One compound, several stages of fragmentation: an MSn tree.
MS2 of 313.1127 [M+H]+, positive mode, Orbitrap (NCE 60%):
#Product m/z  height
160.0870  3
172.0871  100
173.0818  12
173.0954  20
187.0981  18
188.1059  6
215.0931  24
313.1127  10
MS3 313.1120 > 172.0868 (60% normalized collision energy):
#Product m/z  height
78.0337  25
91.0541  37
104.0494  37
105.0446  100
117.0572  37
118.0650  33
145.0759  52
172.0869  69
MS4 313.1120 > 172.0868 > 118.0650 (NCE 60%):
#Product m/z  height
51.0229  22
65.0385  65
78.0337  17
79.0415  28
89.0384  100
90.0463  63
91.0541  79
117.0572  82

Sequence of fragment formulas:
C16H17N4OS+ -(C6H7NOS)-> C10H10N3+ -(C2H2N2)-> C8H8N+
Which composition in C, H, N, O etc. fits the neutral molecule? C16H16N4OS. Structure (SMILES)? O=C(Cc1cccs1)NCc1cc(-c2ccncc2)nn1C.
